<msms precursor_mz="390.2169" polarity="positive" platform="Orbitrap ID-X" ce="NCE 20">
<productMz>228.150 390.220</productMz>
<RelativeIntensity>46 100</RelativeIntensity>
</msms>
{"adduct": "[M+H]+", "formula": "C24H27N3O2", "rdbe": "13", "smiles": "COc1ccc(CCC(=O)N(c2nccc3ccccc23)C2CCCNC2)cc1", "name": "R-IMPP"}
